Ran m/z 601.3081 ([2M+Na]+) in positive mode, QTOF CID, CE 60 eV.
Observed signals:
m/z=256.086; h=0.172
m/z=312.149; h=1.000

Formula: C16H20FN3O
Fragments: 256.086 C12H12FN3NaO+
Rdbe: 8
Smiles: c1ccc(N(C)C(=O)c2cc(C)n(C(C)(C)C)n2)c(F)c1
